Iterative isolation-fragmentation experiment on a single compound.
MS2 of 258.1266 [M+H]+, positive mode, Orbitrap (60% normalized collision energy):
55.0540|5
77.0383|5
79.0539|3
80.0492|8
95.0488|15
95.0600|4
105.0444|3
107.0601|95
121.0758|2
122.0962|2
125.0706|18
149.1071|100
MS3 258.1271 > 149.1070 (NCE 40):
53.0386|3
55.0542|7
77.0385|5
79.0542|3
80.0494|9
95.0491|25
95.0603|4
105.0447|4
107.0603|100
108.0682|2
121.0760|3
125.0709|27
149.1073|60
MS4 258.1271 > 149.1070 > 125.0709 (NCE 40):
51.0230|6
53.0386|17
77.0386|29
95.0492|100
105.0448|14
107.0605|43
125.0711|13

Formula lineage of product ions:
C11H20N3O2S+ -(C2H7NO2S)-> C9H13N2+
Q: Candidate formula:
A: C11H19N3O2S
Q: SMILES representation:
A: CCS(=O)(=O)NC(C)c1cc2n(n1)CCCC2
